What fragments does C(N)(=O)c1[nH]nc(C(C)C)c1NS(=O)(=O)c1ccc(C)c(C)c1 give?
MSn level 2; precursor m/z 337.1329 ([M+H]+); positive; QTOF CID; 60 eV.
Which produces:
Ion m/z;Intensity
68.013;27
70.065;21
77.038;58
79.054;74
80.050;44
81.045;70
91.055;41
97.077;29
98.084;25
103.054;46
105.070;197
108.056;53
122.036;36
123.043;63
124.088;54
133.066;74
136.051;1000
139.062;29
153.037;43
153.078;163
